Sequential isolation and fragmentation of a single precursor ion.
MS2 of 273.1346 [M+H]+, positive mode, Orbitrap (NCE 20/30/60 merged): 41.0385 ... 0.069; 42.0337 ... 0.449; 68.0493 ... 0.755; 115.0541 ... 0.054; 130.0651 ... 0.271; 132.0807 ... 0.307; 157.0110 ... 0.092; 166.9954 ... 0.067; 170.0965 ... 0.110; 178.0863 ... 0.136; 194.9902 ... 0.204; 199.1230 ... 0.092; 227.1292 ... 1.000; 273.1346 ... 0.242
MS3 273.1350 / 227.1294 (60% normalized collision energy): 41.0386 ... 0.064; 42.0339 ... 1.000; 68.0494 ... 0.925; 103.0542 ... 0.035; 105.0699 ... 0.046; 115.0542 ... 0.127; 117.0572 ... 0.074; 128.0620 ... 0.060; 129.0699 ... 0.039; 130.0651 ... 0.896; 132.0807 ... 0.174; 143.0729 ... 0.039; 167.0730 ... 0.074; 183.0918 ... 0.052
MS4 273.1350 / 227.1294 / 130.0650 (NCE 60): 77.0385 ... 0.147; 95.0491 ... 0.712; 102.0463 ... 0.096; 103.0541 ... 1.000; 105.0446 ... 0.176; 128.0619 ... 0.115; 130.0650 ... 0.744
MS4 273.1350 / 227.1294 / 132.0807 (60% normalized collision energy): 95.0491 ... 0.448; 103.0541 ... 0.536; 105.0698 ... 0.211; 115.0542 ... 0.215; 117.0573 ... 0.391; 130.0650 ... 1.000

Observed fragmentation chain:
C14H17N4O2+, minus CH2O2 gives C13H15N4+, minus C4H7N3 gives C9H8N+
C14H17N4O2+, minus CH2O2 gives C13H15N4+, minus C4H5N3 gives C9H10N+
1. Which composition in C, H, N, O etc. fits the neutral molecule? C14H16N4O2
2. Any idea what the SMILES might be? Cn1cc(CN2Cc3ccccc3CC2C(=O)O)nn1
